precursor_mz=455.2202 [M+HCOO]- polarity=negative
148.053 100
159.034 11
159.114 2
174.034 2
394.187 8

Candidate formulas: C24H30N2O4 (+3.5 ppm), C24H31ClN4 (-4.2 ppm), C15H29F3N8S (+7.8 ppm); 79 CHNOPSFCl formulas within 10 ppm
Best-fit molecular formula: C24H30N2O4
Substructures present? amide; alcohol; methoxy; tertiary amine; benzene ring; piperidine
Propose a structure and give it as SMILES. COc1ccc2c(c1)CC(C(=O)NCc1ccccc1CN1CCC(O)CC1)CO2
Instrument: Bruker timsTOF Pro 2
Which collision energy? 60 eV
CCS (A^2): 208.2
